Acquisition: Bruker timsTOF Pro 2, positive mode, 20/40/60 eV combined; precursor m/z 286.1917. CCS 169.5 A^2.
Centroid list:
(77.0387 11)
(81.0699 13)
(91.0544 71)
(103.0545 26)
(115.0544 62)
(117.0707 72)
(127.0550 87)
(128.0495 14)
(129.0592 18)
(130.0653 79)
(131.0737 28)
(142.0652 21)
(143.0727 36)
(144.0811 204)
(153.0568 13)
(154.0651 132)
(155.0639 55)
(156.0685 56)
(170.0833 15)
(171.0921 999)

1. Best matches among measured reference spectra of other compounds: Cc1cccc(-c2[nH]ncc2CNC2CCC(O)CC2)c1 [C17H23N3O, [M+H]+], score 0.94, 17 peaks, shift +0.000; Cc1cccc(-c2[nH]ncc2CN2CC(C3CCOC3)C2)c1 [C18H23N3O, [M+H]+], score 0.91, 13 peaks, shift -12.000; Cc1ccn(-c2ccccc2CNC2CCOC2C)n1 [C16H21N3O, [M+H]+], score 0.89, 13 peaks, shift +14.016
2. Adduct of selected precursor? [M+H]+
3. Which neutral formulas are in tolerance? C17H23N3O (+1.1 ppm), C14H24FN3O2 (-2.9 ppm), C7H24FN9S (-5.3 ppm), C16H28ClNO (-5.3 ppm), C11H25F2N3O3 (-6.9 ppm); 10 CHNOPSFCl formulas within 10 ppm
4. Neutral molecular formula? C17H23N3O
5. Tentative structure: C1CC(NCc2c[nH]nc2-c2ccc(C)cc2)CCC1O
